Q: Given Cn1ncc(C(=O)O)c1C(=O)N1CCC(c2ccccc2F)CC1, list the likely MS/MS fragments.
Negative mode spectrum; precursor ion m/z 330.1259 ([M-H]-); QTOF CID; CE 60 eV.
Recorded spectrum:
75.025 17
81.047 100
93.035 72
93.046 51
95.030 62 C6H4F-
105.047 31
115.055 16
150.066 23
157.066 18
166.068 21
182.061 16
209.073 14
Collision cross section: 178.6
